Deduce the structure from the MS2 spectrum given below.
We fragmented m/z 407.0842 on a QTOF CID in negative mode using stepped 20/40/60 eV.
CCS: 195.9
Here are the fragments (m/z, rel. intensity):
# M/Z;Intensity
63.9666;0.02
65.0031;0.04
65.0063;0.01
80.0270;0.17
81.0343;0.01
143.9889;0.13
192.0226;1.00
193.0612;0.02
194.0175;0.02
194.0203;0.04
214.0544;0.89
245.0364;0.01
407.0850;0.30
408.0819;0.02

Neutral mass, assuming [M-H]-: 407.0842 + 1.0073 = 408.0915 Da.
Formula: C19H21ClN2O4S, +1.0 ppm, RDBE 10 (one of 226 candidates at 10 ppm).
Annotated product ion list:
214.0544 C9H12NO3S-, loss of C10H8ClNO
192.0226 C10H7ClNO-, loss of C9H13NO3S
65.0031 C4HO-, loss of C15H19ClN2O3S
Fragment-to-structure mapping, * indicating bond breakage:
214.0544 *c1cc(S(=O)(=O)N2CCCC2)c(C)o1
192.0226 *C(=O)NC1CC1c1cccc(Cl)c1
Formula C19H21ClN2O4S - structure Cc1oc(C(=O)NC2CC2c2cccc(Cl)c2)cc1S(=O)(=O)N1CCCC1.
